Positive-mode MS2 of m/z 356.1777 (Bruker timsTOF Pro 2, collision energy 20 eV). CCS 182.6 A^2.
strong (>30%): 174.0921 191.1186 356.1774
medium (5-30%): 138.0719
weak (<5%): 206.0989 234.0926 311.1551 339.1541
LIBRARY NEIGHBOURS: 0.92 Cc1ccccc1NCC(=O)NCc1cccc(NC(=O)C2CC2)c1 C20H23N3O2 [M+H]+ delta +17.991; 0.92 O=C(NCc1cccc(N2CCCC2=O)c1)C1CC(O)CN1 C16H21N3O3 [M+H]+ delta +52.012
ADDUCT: [M+H]+
NEUTRAL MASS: 355.1696
FORMULA: C20H22FN3O2
FRAGMENTS: 138.0719 C8H9FN+
RDBE: 11
SMILES: Cc1cc(F)ccc1NCC(=O)NCc1cccc(NC(=O)C2CC2)c1
